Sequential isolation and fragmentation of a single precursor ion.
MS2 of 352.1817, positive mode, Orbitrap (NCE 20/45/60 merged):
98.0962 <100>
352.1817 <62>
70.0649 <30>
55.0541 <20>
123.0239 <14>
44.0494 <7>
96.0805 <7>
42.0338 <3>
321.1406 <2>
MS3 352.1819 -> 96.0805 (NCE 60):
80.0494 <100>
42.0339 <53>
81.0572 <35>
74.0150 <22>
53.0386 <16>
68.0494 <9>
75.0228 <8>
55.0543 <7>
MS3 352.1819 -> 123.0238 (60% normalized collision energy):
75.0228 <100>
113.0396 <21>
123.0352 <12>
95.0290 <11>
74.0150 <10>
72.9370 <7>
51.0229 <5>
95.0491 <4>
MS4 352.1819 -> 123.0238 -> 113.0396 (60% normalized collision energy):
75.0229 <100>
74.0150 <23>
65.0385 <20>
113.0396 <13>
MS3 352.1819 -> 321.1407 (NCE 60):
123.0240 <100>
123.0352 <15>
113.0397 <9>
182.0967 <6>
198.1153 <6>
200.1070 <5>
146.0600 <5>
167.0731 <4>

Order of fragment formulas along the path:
C21H23FN3O+ -(C15H13FN2O)-> C6H10N+
C21H23FN3O+ -(C14H19N3)-> C7H4FO+
C21H23FN3O+ -(CH5N)-> C20H18FN2O+
Ion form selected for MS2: [M+H]+
From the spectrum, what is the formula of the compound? C21H22FN3O
Chemical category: Organoheterocyclic compounds > Indoles and derivatives > Indoles
Annotated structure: CN1CCC(c2c[nH]c3ccc(NC(=O)c4ccc(F)cc4)cc23)CC1
